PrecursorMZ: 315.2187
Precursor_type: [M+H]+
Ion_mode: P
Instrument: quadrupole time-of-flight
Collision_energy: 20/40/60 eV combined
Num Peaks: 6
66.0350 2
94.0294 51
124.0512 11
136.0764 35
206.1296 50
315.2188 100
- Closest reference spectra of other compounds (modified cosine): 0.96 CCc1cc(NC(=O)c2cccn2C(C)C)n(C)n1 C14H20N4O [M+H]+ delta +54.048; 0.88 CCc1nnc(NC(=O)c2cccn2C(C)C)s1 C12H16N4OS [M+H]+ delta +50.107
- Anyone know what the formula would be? C18H26N4O
- Neutral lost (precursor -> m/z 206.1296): C7H11N
- Annotated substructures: amide; pyrazole
- Suggested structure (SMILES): CC(C)n1cccc1C(=O)Nc1cc(C2CCCCC2)nn1C
- What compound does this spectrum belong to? N-(3-cyclohexyl-1-methyl-1H-pyrazol-5-yl)-1-(propan-2-yl)-1H-pyrrole-2-carboxamide
